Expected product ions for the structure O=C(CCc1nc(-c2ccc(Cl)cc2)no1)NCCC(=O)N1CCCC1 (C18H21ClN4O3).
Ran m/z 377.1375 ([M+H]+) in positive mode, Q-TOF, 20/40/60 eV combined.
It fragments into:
over 30% | 126.092 / 207.033 / 306.065 / 377.138
5 to 30% | 72.082 / 98.061 / 143.119 / 153.022 / 154.051 / 164.027 / 225.124 / 235.027
up to 5% | 100.040 / 111.001 / 114.092 / 172.064 / 252.054 / 264.054 / 359.127
CCS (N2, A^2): 182.2
